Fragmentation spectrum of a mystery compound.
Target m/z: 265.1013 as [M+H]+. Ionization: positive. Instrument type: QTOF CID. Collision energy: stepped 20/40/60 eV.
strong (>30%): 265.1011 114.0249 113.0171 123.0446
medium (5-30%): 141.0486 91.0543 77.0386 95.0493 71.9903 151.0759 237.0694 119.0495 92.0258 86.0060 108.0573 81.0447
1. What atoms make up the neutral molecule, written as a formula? C13H16N2O2S
2. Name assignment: 2-{[2-(4-methoxyphenoxy)ethyl]sulfanyl}-1-methyl-1H-imidazole
3. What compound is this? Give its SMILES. COc1ccc(OCCSc2nccn2C)cc1
